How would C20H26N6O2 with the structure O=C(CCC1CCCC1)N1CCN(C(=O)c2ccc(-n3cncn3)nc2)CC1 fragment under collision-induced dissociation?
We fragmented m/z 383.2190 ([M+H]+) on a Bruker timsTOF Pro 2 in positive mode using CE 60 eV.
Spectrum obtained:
dominant	146.0361
intermediate	79.0551, 87.0923, 91.0297, 118.0410, 148.0519, 173.0473
minor	77.0397, 81.0710, 107.0862, 113.0718, 119.0247, 189.0780, 194.1546, 232.1204
Collision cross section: 212.5
